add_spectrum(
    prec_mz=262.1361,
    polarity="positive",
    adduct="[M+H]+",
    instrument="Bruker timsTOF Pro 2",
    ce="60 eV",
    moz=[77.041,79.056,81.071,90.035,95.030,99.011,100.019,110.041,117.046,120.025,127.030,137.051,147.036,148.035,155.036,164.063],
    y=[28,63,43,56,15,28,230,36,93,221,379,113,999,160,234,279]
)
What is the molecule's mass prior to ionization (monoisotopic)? 261.1277. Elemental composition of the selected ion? C14H17FN3O+. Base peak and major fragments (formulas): 164.063 C8H7FN3+; 147.036 C8H4FN2+; 81.071 C6H9+. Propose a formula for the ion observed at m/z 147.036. C8H4FN2+. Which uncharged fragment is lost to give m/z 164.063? C6H10O. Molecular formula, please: C14H16FN3O. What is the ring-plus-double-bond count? 8. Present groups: alcohol, aniline nitrogen, benzene ring, pyrimidine, aryl fluoride. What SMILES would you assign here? OC1CCC(Nc2ncnc3cccc(F)c23)CC1. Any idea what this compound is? 4-[(5-fluoroquinazolin-4-yl)amino]cyclohexan-1-ol.
